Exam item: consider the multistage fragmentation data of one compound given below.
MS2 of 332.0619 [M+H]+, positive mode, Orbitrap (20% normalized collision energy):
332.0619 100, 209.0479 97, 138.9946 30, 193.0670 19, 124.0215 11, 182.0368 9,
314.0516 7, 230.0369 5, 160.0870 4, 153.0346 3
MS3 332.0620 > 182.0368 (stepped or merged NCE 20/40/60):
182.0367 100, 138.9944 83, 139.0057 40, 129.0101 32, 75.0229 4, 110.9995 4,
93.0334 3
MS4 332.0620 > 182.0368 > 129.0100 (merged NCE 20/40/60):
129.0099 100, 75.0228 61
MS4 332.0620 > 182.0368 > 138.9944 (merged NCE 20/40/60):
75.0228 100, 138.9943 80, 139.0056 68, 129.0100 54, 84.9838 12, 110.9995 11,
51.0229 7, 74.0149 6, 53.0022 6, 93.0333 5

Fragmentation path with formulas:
C16H15ClN3OS+ -(C7H6N2S)-> C9H9ClNO+ -(C3H3N)-> C6H6ClO+
C16H15ClN3OS+ -(C7H6N2S)-> C9H9ClNO+ -(C2H5N)-> C7H4ClO+
1. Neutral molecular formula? C16H14ClN3OS
2. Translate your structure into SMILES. O=C(c1cccc(Cl)c1)N1CCN=C1SCc1cccnc1
